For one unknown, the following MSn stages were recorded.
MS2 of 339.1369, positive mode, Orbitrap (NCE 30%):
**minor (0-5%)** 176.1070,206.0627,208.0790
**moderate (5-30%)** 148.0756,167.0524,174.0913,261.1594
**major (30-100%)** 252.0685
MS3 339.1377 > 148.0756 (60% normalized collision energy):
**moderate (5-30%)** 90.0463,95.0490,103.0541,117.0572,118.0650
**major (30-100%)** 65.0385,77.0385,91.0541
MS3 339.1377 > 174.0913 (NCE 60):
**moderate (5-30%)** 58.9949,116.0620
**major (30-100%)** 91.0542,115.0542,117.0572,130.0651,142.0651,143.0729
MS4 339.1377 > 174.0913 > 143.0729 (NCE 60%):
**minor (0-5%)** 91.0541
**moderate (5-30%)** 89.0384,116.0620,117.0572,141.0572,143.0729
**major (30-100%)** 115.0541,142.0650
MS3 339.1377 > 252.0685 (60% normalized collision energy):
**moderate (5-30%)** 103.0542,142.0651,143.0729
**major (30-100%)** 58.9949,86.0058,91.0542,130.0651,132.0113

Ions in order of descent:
C16H23N2O4S+ -(C7H13NO3S)-> C9H10NO+
C16H23N2O4S+ -(C5H11NO3S)-> C11H12NO+ -(CH3O)-> C10H9N+
C16H23N2O4S+ -(C4H9NO)-> C12H14NO3S+
{"adduct": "[M+H]+", "formula": "C16H22N2O4S", "smiles": "COc1ccc(C2NC(C(=O)O)CS2)cc1CN1CCOCC1"}
